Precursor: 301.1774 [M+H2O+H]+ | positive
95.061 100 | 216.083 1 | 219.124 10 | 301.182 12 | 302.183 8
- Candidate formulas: C17H21F3 (+0.1 ppm), C15H18N6 (+0.9 ppm), C14H28ClFS (+4.0 ppm), C12H24F2N2OS (+6.4 ppm), C8H23N6O3P (+9.3 ppm); 19 CHNOPSFCl formulas within 10 ppm
- Predicted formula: C15H18N6
- Give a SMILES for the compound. Cn1cncc1CN1CCN(c2ccc(C#N)cn2)CC1
- MS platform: Bruker timsTOF Pro 2
- Which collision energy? 20 eV
- Collision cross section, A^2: 162.4
